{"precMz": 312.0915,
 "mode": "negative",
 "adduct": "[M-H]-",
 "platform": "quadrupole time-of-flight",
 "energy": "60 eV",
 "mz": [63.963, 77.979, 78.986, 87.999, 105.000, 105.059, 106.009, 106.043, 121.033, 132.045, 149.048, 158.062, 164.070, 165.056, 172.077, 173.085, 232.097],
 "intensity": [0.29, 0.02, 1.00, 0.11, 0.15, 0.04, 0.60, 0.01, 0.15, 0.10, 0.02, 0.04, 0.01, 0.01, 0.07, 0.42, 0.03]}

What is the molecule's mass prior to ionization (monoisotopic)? 313.0984. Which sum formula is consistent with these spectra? C14H19NO5S. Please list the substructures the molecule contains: ester; amide; sulfone; methoxy; benzene ring. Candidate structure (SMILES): O(C)C(=O)c1ccc(NC(=O)C(C)(C)S(C)(=O)=O)cc1C.
